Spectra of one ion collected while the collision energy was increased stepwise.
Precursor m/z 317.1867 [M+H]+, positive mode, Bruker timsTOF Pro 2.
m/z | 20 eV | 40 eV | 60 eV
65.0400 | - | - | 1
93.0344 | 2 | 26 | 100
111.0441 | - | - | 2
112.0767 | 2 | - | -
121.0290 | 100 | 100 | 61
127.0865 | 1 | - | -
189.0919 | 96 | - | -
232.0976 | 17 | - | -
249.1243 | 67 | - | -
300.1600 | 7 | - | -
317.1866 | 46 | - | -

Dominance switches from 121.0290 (C7H5O2+) to 93.0344 (C6H5O+) across the collision energy range.
- What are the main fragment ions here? 249.1243 C13H17N2O3+, 232.0976 C13H14NO3+, 189.0919 C12H13O2+, 121.0290 C7H5O2+, 93.0344 C6H5O+
- So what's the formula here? C18H24N2O3
- Give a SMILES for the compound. CC(C)=CCOc1cccc(C(=O)N2CC(C)C(C(N)=O)C2)c1
